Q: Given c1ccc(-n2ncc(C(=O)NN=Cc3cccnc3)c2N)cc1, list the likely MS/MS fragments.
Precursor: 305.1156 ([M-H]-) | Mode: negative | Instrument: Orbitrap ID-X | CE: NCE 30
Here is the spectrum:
|m/z|height [%]|annotation|
|---|---|---|
|41.998|3|CNO-|
|65.014|4|C3HN2-|
|92.050|7||
|120.056|7|C6H6N3-|
|156.056|3|C9H6N3-|
|158.071|100|C9H8N3-|
|184.051|9|C10H6N3O-|
|185.058|3||
|201.077|17|C10H9N4O-|
|305.113|2|C16H13N6O-|
